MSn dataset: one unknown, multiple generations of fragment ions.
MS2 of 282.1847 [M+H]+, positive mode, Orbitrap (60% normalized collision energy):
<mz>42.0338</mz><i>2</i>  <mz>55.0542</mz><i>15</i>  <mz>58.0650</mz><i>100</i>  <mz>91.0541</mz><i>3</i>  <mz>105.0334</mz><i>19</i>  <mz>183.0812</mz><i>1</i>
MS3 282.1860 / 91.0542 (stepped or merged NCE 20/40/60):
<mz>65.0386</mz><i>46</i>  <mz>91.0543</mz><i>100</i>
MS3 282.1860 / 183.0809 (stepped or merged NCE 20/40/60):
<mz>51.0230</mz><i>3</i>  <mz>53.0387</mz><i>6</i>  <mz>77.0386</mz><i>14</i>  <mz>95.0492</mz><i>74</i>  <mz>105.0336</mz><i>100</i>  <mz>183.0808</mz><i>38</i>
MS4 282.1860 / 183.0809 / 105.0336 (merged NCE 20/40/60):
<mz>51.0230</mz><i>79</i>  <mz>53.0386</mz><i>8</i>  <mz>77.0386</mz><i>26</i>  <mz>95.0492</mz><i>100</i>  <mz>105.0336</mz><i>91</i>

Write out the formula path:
C19H24NO+, minus C12H17NO gives C7H7+
C19H24NO+, minus C6H13N gives C13H11O+, minus C6H6 gives C7H5O+
1. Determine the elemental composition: C19H23NO
2. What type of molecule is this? Benzenoids > Benzene and substituted derivatives > Diphenylmethanes
3. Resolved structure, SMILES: c1(C2(c3ccccc3)OCCC2CN(C)C)ccccc1
4. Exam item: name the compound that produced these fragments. Blarcamesine
